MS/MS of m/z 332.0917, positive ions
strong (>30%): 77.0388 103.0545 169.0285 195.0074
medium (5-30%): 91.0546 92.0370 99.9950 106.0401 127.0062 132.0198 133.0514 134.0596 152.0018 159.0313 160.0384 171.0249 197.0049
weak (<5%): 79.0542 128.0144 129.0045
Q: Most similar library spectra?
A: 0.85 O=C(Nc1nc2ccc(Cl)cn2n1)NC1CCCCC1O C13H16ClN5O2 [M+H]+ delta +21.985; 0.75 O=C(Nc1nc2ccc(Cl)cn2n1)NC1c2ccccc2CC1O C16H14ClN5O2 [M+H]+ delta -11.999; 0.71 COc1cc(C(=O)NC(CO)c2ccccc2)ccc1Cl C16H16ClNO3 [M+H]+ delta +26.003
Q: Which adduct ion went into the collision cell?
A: [M+H]+
Q: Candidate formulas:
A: C12H17N3O6S (+1.9 ppm), C15H14ClN5O2 (+2.5 ppm), C16H9N7O2 (+8.0 ppm); 75 CHNOPSFCl formulas within 10 ppm
Q: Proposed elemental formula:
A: C15H14ClN5O2
Q: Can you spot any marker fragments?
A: 91.0546 = benzyl/tropylium, 77.0388 = phenyl
Q: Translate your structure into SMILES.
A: O=C(Nc1nc2ccc(Cl)cn2n1)NC(CO)c1ccccc1
Q: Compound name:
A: 3-{6-chloro-[1,2,4]triazolo[1,5-a]pyridin-2-yl}-1-(2-hydroxy-1-phenylethyl)urea
Q: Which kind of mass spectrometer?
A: Bruker timsTOF Pro 2
Q: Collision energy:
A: 60 eV
Q: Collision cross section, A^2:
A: 177.9
